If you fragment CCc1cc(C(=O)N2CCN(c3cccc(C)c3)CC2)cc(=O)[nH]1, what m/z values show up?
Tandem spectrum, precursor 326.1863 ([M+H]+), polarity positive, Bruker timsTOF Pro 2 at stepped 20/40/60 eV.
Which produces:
{"mz": [77.040,79.055,94.066,118.066,122.061,134.097,150.056,175.124,193.098,219.114,283.145,326.187],
 "intensity": [10,10,8,4,22,19,27,8,5,7,19,100],
 "assignment": ["C6H5+","C6H7+","C6H8N+","C8H8N+","C7H8NO+","C9H12N+","C8H8NO2+","C11H15N2+","C10H13N2O2+","C12H15N2O2+","C17H19N2O2+","C19H24N3O2+"]}
